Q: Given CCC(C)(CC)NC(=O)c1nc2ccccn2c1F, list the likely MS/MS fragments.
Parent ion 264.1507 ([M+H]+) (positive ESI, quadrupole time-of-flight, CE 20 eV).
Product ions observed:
[85.1007,5] C6H13+; [163.0313,69] C8H4FN2O+; [180.0578,100] C8H7FN3O+
